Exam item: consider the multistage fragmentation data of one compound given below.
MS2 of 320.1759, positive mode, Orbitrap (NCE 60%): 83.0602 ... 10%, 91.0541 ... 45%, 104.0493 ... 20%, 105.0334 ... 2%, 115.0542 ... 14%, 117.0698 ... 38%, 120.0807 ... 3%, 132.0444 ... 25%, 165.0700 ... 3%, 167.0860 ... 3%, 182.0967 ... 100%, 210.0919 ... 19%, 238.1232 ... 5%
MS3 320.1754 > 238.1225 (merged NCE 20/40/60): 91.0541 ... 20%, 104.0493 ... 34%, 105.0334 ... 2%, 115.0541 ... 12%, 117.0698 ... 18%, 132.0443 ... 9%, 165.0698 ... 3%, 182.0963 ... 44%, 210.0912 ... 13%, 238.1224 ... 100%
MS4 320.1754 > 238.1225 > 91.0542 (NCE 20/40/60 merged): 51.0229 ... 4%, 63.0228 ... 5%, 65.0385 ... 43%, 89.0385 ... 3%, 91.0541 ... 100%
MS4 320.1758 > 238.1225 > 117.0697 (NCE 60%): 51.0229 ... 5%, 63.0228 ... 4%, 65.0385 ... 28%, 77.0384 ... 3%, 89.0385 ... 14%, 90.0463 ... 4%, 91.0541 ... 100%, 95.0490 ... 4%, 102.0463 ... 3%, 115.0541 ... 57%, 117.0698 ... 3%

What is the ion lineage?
C20H22N3O+ -(C4H6N2)-> C16H16NO+
Question: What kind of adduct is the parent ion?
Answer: [M+H]+
Question: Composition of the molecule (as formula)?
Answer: C20H21N3O
Question: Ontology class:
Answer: Diphenylmethanes
Question: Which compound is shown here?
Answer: Imidafenacin
Question: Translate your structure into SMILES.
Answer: Cc1nccn1CCC(C(N)=O)(c1ccccc1)c1ccccc1
